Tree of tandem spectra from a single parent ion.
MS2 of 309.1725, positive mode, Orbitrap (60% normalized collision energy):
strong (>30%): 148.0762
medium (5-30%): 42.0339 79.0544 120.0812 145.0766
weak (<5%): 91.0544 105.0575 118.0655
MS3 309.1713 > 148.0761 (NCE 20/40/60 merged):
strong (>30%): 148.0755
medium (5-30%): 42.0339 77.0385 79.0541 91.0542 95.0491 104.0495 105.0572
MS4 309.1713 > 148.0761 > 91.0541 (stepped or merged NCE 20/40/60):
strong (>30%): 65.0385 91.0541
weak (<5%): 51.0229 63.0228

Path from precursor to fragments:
C18H21N4O+ -(C9H11N3)-> C9H10NO+ -(C2H3NO)-> C7H7+
adduct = [M+H]+
formula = C18H20N4O
name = 4-(DIMETHYLAMINO)-N-[(1-METHYL-1H-INDAZOL-3-YL)METHYL]BENZAMIDE
smiles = CN(C)c1ccc(C(=O)NCc2nn(C)c3ccccc23)cc1
